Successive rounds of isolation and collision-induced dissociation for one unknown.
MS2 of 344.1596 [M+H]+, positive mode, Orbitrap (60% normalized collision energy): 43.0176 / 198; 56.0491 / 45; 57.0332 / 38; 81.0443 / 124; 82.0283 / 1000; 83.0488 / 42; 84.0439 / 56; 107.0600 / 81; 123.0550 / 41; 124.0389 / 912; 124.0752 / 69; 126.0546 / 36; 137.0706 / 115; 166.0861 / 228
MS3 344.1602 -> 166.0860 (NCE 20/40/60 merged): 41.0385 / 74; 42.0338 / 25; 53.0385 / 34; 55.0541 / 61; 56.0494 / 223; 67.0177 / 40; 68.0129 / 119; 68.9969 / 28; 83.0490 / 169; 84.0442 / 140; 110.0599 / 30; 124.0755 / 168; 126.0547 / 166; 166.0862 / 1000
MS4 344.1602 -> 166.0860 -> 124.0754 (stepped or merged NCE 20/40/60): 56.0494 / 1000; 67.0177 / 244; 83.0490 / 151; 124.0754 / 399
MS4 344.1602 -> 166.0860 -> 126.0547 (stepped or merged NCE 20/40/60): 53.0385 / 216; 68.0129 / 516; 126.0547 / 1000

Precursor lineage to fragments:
C18H22N3O4+ -(C9H10N2O2)-> C9H12NO2+ -(C2H2O)-> C7H10NO+
C18H22N3O4+ -(C9H10N2O2)-> C9H12NO2+ -(C3H4)-> C6H8NO2+
1. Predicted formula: C18H21N3O4
2. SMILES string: o1nc(C)c(C(=O)N2CC(Oc3cc(C)n(C4CC4)c(=O)c3)C2)c1C
